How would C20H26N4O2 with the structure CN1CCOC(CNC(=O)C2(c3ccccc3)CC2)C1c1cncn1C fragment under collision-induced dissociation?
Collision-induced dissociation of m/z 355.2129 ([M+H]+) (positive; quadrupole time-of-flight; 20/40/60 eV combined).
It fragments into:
x = { 112.0760, 355.2134, 117.0703, 125.0713, 298.1551, 182.1292, 115.0545, 194.1291, 83.0605, 109.0763, 96.0683, 259.1444 };
h = { 1.000, 0.770, 0.478, 0.472, 0.264, 0.224, 0.113, 0.108, 0.079, 0.078, 0.073, 0.063 };
